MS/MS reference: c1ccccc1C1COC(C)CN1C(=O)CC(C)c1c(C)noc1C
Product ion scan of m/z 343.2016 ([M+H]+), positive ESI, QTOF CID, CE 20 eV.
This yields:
Tall, > 30 %:
223.1448 [C12H19N2O2+],343.2018 [C20H27N2O3+]
Medium, 5–30 %:
100.0762 [C5H10NO+],124.0759 [C7H10NO+],166.0867 [C9H12NO2+],178.1232 [C11H16NO+]
